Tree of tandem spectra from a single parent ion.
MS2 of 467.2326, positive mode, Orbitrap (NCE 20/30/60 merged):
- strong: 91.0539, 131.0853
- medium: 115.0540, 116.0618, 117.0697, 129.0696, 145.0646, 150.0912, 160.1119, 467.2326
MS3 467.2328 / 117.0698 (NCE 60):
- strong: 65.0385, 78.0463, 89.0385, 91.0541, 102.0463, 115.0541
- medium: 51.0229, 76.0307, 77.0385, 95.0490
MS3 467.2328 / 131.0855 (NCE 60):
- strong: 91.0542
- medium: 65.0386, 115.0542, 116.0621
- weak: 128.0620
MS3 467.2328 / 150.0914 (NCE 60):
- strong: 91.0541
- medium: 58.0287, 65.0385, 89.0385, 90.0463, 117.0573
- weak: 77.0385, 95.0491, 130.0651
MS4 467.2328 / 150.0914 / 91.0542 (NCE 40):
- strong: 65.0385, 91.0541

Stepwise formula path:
C30H31N2O3+, minus C21H22N2O3 gives C9H9+
C30H31N2O3+, minus C20H20N2O3 gives C10H11+
C30H31N2O3+, minus C21H19NO2 gives C9H12NO+, minus C2H5NO gives C7H7+
{"adduct": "[M+H]+", "formula": "C30H30N2O3", "smiles": "CN(C(=O)C1C2C3C=CC(C4C(=O)N(Cc5ccccc5)C(=O)C34)C12)C1CC(c2ccccc2)C1"}
